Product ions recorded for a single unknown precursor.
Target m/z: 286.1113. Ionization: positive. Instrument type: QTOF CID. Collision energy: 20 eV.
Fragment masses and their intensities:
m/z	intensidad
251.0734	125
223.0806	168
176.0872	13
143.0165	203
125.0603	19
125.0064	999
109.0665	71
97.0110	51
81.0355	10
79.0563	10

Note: [M+NH4]+ assumed; M = 286.1113 - 18.0338 = 268.0775 Da.
Exam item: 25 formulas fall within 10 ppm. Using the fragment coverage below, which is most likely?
C11H10F2N4O2 +1.1 ppm, 93%
C13H16O4S +2.0 ppm, 100%
C9H15F2N2O3P -5.1 ppm, 88%
C10H14F2O6 +6.1 ppm, 91%
Assigned: C13H16O4S; ppm error +2.0; rings + double bonds 6.
Main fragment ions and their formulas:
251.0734 C13H15O3S+, loss of H5NO
223.0806 C12H15O2S+, loss of CH5NO2
143.0165 C6H7O2S+, loss of C7H13NO2
125.0064 C6H5OS+, loss of C7H15NO3
109.0665 C7H9O+, loss of C6H11NO3S
97.0110 C5H5S+, loss of C8H15NO4
Cleavage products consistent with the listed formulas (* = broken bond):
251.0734 *C(=O)C1(S(=O)(=O)c2ccccc2)CCCCC1
223.0806 *C1(S(=O)(=O)c2ccccc2)CCCCC1
143.0165 *S(=O)(=O)c1ccccc1
109.0665 *C(=O)C1(*)CCCCC1
The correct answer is 1-(benzenesulfonyl)cyclohexane-1-carboxylic acid, C13H16O4S, SMILES c1cccc(S(=O)(=O)C2(C(=O)O)CCCCC2)c1.
